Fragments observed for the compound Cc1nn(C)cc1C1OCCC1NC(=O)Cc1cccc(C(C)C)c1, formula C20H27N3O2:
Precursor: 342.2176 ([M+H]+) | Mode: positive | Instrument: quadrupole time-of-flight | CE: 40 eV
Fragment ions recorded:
>30%	133.102 [C10H13+]; 182.130 [C9H16N3O+]; 164.119 [C9H14N3+]; 152.119 [C8H14N3+]
5-30%	86.061 [C4H8NO+]; 109.077 [C6H9N2+]; 123.092 [C7H11N2+]
Ion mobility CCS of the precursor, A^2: 190.1
